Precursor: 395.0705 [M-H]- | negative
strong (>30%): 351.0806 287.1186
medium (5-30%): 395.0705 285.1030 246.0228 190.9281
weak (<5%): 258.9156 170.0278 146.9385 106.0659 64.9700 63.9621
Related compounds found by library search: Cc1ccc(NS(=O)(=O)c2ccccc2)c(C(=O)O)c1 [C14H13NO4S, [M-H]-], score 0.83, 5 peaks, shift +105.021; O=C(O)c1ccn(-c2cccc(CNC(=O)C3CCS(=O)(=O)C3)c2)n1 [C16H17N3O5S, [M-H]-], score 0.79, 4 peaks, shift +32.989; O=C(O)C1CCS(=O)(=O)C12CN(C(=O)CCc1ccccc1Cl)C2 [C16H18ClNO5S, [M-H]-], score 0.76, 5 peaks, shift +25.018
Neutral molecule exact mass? 396.0780
Write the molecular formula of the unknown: C20H16N2O5S
Which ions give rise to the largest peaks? 351.0806 C19H15N2O3S-; 246.0228 C12H8NO3S-
Inferred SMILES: CN1C(=O)c2cccc3c(S(=O)(=O)N(C)c4ccccc4C(=O)O)ccc1c23
MS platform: Orbitrap ID-X
CE: NCE 20
